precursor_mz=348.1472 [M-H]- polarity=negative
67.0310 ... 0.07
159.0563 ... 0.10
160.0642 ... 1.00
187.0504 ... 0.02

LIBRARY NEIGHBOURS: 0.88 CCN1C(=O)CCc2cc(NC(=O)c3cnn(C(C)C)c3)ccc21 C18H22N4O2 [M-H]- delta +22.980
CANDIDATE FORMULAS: C10H21FN9O2P (+1.4 ppm), C19H19N5O2 (+1.7 ppm), C14H27F4NS2 (+6.8 ppm), C8H25ClFN9OS (-8.8 ppm); 55 CHNOPSFCl formulas within 10 ppm
FORMULA: C19H19N5O2
PRECURSOR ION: C19H18N5O2-
FRAGMENTS: 159.0563 C9H7N2O-, 67.0310 C3H3N2-
GROUPS: amide, lactam, nitrile, benzene ring, pyrazole
SMILES: N#CCC1(CN2C(=O)CCc3cc(NC(=O)c4cn[nH]c4)ccc32)CC1
INSTRUMENT: Bruker timsTOF Pro 2
COLLISION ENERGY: 60 eV
CCS: 196.8
